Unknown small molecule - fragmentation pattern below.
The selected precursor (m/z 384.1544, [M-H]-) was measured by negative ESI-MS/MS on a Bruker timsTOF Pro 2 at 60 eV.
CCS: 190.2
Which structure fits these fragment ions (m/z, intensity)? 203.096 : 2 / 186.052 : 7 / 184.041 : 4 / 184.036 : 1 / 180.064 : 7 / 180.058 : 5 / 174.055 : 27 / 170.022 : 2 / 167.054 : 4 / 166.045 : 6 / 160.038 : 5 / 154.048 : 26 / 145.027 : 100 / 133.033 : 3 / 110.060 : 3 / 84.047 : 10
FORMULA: C18H22F3N3O3
SMILES: CN1CCN(c2ccc(C(F)(F)F)cc2CNC(=O)C2(C(=O)O)CC2)CC1
NAME: 1-({[2-(4-methylpiperazin-1-yl)-5-(trifluoromethyl)phenyl]methyl}carbamoyl)cyclopropane-1-carboxylic acid
